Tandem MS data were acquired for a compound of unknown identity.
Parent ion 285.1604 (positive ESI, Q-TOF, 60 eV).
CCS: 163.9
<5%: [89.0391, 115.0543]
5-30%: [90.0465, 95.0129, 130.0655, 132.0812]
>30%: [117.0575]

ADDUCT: [M+H]+
NEUTRAL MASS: 284.1525
PRECURSOR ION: C17H21N2O2+
FRAGMENTS: 132.0812 C9H10N+, 130.0655 C9H8N+, 117.0575 C8H7N+
FORMULA: C17H20N2O2
RDBE: 9
GROUPS: amide, pyridine, furan
SMILES: CC(C)N(C(=O)c1ccoc1)C1CCCc2cccnc21
NAME: N-(propan-2-yl)-N-(5,6,7,8-tetrahydroquinolin-8-yl)furan-3-carboxamide
